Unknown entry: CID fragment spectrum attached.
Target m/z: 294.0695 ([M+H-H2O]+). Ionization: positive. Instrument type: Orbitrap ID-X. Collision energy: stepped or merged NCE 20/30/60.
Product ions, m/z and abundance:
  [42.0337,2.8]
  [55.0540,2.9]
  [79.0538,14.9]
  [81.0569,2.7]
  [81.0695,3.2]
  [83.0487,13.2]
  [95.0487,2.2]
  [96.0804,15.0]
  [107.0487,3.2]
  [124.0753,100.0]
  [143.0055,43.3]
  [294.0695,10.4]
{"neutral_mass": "311.0724", "precursor_ion": "C15H14ClFNO2+", "fragments": "143.0055 C7H5ClF+, 124.0753 C7H10NO+, 96.0804 C6H10N+", "formula": "C15H15ClFNO3", "rdbe": "8", "groups": "amide; alcohol; benzene ring; furan; aryl fluoride; aryl chloride", "smiles": "CC(O)(CNC(=O)Cc1c(F)cccc1Cl)c1ccco1"}
